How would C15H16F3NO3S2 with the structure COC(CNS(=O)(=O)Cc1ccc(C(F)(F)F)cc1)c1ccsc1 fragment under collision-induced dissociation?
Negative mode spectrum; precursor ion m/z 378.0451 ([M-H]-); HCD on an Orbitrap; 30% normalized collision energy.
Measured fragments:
{"peaks": [[63.9618,6],[64.9695,54],[78.9726,19],[79.9568,3],[91.9803,100],[159.0414,13],[159.9647,4],[238.0139,16],[378.0432,15]]}
